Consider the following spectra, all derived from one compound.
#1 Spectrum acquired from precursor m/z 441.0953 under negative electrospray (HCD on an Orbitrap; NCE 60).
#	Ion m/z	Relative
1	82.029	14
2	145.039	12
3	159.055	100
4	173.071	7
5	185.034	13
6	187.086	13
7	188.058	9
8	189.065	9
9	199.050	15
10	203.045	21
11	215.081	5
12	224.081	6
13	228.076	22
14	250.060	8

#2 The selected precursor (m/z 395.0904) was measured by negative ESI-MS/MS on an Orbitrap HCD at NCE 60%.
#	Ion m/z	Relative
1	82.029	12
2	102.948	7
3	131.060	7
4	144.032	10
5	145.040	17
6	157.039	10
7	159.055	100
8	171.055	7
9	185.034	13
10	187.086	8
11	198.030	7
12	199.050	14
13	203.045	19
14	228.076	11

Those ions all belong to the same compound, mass 396.0971 from 441.0953 as [M+HCOO]-, 396.0977 from 395.0904 as [M-H]-.
FORMULA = C20H17ClN4O3
FRAGMENTS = from the [M-H]- precursor, 199.050 C11H7N2O2-, 185.034 C10H5N2O2-, 159.055 C9H7N2O-, 145.040 C8H5N2O-, 82.029 C4H4NO-
SMILES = O=C(Cn1c(=O)cnc2cc(C(=O)NC3CC3)ccc21)Nc1ccc(Cl)cc1
